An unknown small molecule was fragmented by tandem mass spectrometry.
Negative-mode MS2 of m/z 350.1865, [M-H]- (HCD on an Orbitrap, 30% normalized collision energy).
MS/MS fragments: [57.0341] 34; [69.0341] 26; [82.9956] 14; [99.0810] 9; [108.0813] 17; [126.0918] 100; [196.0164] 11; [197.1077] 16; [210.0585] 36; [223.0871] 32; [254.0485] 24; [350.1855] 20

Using [M-H]-, the arithmetic 350.1865 + 1.0073 gives 351.1938 Da for M.
Even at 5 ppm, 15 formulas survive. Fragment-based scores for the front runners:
C13H29N5O4S -0.7 ppm, 73%
C11H23F2N9O2 -1.4 ppm, 73%
C21H25N3O2 -2.6 ppm, 73%
Coverage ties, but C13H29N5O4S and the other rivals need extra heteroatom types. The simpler C21H25N3O2 is right (-2.6 ppm; RDBE 11).
Peak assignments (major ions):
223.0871 C14H11N2O-, loss of C7H13NO
126.0918 C7H12NO-, loss of C14H12N2O
108.0813 C7H10N-, loss of C14H14N2O2
69.0341 C4H5O-, loss of C17H19N3O
57.0341 C3H5O-, loss of C18H19N3O
Proposed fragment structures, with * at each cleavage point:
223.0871 *C(=O)Nc1cc(Cc2ccccn2)ccc1C
126.0918 *N1CCOC2(CCC2)C1
108.0813 *Nc1cc(*)ccc1C
69.0341 *OC1(*)CCC1
Spectrum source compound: Cc1ccc(Cc2ccccn2)cc1NC(=O)N1CCOC2(CCC2)C1, C21H25N3O2.
